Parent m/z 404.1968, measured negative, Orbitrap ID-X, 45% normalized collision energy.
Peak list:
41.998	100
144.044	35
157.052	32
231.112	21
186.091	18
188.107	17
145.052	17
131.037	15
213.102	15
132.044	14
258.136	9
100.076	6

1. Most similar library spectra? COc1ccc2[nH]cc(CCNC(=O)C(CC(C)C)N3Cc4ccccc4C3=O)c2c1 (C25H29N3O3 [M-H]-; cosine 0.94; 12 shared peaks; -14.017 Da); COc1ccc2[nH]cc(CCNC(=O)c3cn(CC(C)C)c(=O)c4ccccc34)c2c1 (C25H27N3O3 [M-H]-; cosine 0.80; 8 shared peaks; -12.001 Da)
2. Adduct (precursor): [M-H]-
3. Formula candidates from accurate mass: C19H36ClN3S2 (+0.4 ppm), C21H31ClF3NO (-1.4 ppm), C24H30ClF2N (+1.5 ppm), C24H27N3O3 (-2.9 ppm), C15H29FN7O3P (-3.1 ppm); 41 CHNOPSFCl formulas within 5 ppm
4. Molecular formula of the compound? C24H27N3O3
5. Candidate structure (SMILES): c12ccccc1C(=O)N(C(C(=O)NCCc1c[nH]c3ccc(OC)cc13)C(C)C)C2
6. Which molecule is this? EiM08-27874
